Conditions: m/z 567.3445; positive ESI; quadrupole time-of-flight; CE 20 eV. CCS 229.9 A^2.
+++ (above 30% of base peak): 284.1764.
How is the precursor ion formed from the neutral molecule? [2M+H]+
Top-ranked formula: C17H21N3O
Label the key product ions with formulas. 284.1764 C17H22N3O+
